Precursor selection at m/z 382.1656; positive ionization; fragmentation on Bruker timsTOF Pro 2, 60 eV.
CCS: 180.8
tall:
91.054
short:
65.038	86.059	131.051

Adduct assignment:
[M+H]+
What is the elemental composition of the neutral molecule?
C22H23NO5
Assigned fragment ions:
91.054 C7H7+
Report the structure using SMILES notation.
O=C(O)C1CN(C(=O)C2CC2c2ccc(OCc3ccccc3)cc2)CCO1
